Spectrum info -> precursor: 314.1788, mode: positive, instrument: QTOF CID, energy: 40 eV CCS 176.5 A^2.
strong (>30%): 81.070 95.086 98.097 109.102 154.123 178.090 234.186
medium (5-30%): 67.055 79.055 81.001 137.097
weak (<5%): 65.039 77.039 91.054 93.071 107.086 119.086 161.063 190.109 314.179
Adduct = [M+H]+
Neutral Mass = 313.1712
Formula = C16H27NO3S
Fragments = 178.090 C7H16NO2S+; 154.123 C9H16NO+; 109.102 C8H13+; 95.086 C7H11+; 81.070 C6H9+
Smiles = CS(=O)(=O)C1CCCC(NC(=O)CC2CC3CCC2C3)C1
Name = 2-{bicyclo[2.2.1]heptan-2-yl}-N-(3-methanesulfonylcyclohexyl)acetamide
